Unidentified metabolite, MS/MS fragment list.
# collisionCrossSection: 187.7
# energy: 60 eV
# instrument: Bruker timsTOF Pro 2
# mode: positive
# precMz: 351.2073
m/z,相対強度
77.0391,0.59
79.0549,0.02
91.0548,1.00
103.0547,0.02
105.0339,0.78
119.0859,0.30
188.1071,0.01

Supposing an [M+H]+ ion, M works out to 351.2073 - 1.0073 = 350.2000 Da.
35 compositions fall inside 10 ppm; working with C22H26N2O2 (+1.7 ppm; RDBE 11).
How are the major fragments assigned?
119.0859 C9H11+, loss of C13H16N2O2
105.0339 C7H5O+, loss of C15H22N2O; benzoyl
77.0391 C6H5+, loss of C16H22N2O2; phenyl
Fragmentation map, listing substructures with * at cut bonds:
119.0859 *C(C)(C)c1ccccc1
105.0339 *C(=O)c1ccccc1
Match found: C22H26N2O2 / CC(C)(C(=O)NC1CCN(C(=O)c2ccccc2)CC1)c1ccccc1
